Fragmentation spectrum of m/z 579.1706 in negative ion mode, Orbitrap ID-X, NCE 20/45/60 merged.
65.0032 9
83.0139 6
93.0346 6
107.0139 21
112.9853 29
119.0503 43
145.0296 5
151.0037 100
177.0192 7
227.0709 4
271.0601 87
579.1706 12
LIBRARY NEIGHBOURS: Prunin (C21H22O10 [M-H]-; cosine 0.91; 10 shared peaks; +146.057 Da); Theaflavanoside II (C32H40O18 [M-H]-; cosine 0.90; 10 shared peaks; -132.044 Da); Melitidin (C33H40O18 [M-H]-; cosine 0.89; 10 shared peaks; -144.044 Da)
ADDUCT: [M-H]-
FORMULA: C27H32O14
NP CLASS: Shikimates and Phenylpropanoids / Flavonoids / Flavanones
NAME: Naringenin-7-O-rutinoside
SMILES: OC1C(O)C(C)OC(OCC2OC(Oc3cc(O)c4c(c3)OC(c3ccc(O)cc3)CC4=O)C(O)C(O)C2O)C1O
REPORTED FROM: Citrus reticulata, Citrus deliciosa and others
